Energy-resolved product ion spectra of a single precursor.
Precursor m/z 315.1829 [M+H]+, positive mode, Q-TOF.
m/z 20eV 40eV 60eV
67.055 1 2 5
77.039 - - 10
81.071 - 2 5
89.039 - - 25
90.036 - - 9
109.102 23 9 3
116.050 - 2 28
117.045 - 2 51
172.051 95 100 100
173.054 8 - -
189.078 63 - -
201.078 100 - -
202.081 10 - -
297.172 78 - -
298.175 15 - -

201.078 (C10H9N4O+) is most intense at low collision energy but is overtaken by 172.051 (C9H6N3O+) at high collision energy.
fragments	297.172 C17H21N4O+; 201.078 C10H9N4O+; 189.078 C9H9N4O+; 172.051 C9H6N3O+; 109.102 C8H13+; 77.039 C6H5+
formula	C17H22N4O2
name	N-[(2-hydroxy-1-methylcyclohexyl)methyl]-2-phenyl-2H-1,2,3-triazole-4-carboxamide
smiles	CC1(CNC(=O)c2cnn(-c3ccccc3)n2)CCCCC1O
